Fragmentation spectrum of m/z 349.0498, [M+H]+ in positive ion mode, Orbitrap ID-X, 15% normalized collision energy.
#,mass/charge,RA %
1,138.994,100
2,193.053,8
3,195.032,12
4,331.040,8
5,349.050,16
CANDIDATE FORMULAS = C15H18ClFO2S2 (+1.3 ppm), C12H14Cl2F4N2O (+1.7 ppm), C17H14Cl2N2O2 (-2.0 ppm), C15H12N2O6S (+2.6 ppm); 66 CHNOPSFCl formulas within 5 ppm
FORMULA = C17H14Cl2N2O2
GROUPS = amide; alcohol; benzene ring; aryl chloride
SMILES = CC1=NN(C(=O)c2ccccc2Cl)C(O)(c2ccc(Cl)cc2)C1
